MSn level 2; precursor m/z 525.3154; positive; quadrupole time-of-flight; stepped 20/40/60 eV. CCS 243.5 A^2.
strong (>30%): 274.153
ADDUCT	[2M+Na]+
NEUTRAL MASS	251.1634
FORMULA	C13H21N3O2
FRAGMENTS	274.153 C13H21N3NaO2+
